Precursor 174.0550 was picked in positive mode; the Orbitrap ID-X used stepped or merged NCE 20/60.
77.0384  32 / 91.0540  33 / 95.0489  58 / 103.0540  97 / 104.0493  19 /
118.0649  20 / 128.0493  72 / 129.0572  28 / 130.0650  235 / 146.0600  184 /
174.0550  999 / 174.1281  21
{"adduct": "[M+H]+", "neutral_mass": "173.0477", "formula": "C10H7NO2", "precursor_ion": "C10H8NO2+", "fragments": "146.0600 C9H8NO+, 130.0650 C9H8N+, 128.0493 C9H6N+, 77.0384 C6H5+", "neutral_losses": "CO (carbon monoxide) to 146.0600; CO2 (carbon dioxide) to 130.0650; CH2O2 (formic acid (or H2O + CO)) to 128.0493", "class": "Organoheterocyclic compounds > Quinolines and derivatives > Quinoline carboxylic acids", "smiles": "O=C(O)c1ccnc2ccccc12", "name": "Quinoline-4-carboxylic acid"}
